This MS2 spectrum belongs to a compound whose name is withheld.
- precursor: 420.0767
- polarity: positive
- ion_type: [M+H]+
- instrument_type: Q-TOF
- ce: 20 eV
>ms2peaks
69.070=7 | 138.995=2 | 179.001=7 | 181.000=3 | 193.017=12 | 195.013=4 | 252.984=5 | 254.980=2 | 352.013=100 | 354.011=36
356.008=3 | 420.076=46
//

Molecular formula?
C17H17ClF3N3O2S
SMILES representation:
CC(C1CC1)N(CC(F)(F)F)C(=O)CSc1nnc(-c2ccccc2Cl)o1
